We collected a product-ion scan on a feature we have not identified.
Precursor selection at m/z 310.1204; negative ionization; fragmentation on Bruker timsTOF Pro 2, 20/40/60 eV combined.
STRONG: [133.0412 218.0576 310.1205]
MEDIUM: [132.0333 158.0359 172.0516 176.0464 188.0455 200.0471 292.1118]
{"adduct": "[M-H]-", "neutral_losses": "H2O (water) to 292.1118; C7H8 (toluene) to 218.0576", "formula": "C17H17N3O3", "smiles": "O=C(NCC(O)Cc1ccccc1)c1ccc2[nH]c(=O)[nH]c2c1"}
